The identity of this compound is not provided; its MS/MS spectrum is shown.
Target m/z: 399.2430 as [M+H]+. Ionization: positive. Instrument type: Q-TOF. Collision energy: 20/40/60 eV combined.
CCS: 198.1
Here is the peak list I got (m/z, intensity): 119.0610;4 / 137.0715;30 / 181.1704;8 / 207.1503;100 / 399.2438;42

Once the [M+H]+ adduct is accounted for, M = 399.2430 - 1.0073 = 398.2357 Da.
Mass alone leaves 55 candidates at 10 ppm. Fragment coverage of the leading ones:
C27H30N2O -0.2 ppm, 100%
C19H34N4O3S +1.4 ppm, 100%
C20H27FN8 +3.6 ppm, 100%
Product-ion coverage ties C19H34N4O3S with C27H30N2O; formula assigned as C19H34N4O3S (+1.4 ppm, RDBE 5).
Fragment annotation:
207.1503 C12H19N2O+, loss of C7H16N2O2S
181.1704 C11H21N2+, loss of C8H14N2O3S
137.0715 C7H9N2O+, loss of C12H26N2O2S
119.0610 C7H7N2+, loss of C12H28N2O3S
ID: c1(C(=O)NCC2CCN(S(C)(=O)=O)CC2)cnn(CCC(C)C)c1C(C)C  FORMULA: C19H34N4O3S
